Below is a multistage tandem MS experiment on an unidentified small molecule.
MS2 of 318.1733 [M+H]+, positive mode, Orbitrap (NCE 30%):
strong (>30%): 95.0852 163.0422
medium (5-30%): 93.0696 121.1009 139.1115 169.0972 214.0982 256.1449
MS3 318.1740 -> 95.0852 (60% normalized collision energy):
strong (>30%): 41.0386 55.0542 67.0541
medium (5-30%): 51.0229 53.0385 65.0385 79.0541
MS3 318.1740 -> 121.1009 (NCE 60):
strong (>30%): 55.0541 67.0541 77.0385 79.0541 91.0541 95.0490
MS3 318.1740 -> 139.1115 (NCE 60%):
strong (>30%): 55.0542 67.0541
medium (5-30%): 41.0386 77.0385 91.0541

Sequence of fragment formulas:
C15H28NO4S+ -(C8H17NO4S)-> C7H11+
C15H28NO4S+ -(C6H15NO4S)-> C9H13+
C15H28NO4S+ -(C6H13NO3S)-> C9H15O+
Question: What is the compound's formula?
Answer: C15H27NO4S
Question: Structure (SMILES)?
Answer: O=S(=O)(CCC1CCOC1)NC1CCCC12CCOCC2
